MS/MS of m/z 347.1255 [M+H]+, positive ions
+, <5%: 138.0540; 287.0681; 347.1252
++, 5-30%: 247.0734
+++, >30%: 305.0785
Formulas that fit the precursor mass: C12H21F3N2O4S (+2.3 ppm), C18H19FN2O2S (+8.9 ppm), C11H27N2O4PS2 (+9.4 ppm); 86 CHNOPSFCl formulas within 10 ppm
Which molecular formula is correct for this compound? C12H21F3N2O4S
Molecular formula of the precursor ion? C12H22F3N2O4S+
State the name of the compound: (3S,4S)-N,N-dimethyl-1-[2-(propan-2-yloxy)acetyl]-4-(trifluoromethyl)pyrrolidine-3-sulfonamide
Elucidated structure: C(F)(F)(F)C1CN(C(=O)COC(C)C)CC1S(=O)(=O)N(C)C
Instrument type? Bruker timsTOF Pro 2
Collision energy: 20 eV
CCS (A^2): 171.3
